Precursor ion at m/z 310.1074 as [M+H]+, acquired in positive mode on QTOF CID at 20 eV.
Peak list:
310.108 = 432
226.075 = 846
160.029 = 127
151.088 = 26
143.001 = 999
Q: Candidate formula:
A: C13H16ClN5O2
Q: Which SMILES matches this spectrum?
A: Cn1cc(Cl)c(C(=O)NC2CCCC2Oc2cn[nH]c2)n1
